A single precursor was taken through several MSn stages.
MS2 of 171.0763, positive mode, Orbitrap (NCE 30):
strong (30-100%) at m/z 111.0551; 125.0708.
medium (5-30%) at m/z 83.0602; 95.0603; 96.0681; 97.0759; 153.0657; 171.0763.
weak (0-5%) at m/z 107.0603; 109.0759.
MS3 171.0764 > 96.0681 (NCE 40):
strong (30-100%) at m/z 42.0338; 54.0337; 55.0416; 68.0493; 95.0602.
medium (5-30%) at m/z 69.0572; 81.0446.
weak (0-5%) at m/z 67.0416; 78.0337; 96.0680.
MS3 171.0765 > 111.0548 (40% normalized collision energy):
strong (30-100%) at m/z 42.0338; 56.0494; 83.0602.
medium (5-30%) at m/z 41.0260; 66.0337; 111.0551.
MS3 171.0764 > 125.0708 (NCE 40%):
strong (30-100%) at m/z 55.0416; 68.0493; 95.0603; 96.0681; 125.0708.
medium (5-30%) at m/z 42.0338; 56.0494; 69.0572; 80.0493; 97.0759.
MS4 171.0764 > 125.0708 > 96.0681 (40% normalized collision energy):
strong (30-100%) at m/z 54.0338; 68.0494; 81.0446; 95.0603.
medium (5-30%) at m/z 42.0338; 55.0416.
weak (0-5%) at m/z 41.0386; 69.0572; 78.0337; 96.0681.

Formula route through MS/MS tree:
C7H11N2O3+ -(C2H3O3)-> C5H8N2+
C7H11N2O3+ -(C2H4O2)-> C5H7N2O+
C7H11N2O3+ -(CH2O2)-> C6H9N2O+ -(CHO)-> C5H8N2+
State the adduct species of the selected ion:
[M+H]+
Predicted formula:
C7H10N2O3
Connectivity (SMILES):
Cn1cc(CC(O)C(=O)O)cn1
